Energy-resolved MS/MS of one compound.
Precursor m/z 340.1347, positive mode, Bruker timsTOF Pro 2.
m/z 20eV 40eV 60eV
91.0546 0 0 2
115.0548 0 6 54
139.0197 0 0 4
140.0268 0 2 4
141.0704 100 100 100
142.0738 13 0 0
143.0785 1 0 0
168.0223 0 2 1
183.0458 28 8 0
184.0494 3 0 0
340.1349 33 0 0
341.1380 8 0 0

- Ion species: [M+H]+
- Molecular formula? C20H18FNO3
- Candidate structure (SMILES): c1cc(OC)c(OC)c(C(=O)NCc2ccc3ccccc3c2)c1F
